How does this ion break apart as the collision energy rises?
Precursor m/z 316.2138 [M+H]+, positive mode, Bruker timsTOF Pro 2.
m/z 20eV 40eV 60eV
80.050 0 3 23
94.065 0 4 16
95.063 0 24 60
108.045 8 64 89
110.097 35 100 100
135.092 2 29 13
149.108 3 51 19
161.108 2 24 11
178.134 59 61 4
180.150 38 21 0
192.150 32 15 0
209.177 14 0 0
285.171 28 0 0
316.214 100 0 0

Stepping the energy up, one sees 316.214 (C17H26N5O+) lose its lead to 110.097 (C7H12N+).
FORMULA	C17H25N5O
SMILES	Cc1cc[nH]c1C(=O)NCC1CCCN(C)C1c1ccnn1C
